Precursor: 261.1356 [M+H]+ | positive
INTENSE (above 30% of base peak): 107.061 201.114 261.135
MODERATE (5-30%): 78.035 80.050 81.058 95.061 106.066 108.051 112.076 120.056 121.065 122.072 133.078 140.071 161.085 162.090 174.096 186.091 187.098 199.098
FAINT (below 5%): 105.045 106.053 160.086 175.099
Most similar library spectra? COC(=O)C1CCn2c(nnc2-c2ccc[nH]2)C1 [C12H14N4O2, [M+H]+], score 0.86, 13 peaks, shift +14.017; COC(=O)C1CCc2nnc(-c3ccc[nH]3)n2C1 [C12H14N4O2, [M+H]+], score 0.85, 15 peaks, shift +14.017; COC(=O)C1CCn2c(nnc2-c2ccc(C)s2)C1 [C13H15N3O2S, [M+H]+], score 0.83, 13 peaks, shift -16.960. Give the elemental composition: C13H16N4O2. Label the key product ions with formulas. 201.114 C11H13N4+; 199.098 C11H11N4+; 187.098 C10H11N4+; 161.085 C8H9N4+; 122.072 C6H8N3+; 120.056 C6H6N3+; 107.061 C6H7N2+; 80.050 C5H6N+. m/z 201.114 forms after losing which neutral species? C2H4O2. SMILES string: COC(=O)C1CCn2c(nnc2-c2cccn2C)C1. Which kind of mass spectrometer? Bruker timsTOF Pro 2. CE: 40 eV. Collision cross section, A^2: 158.5.
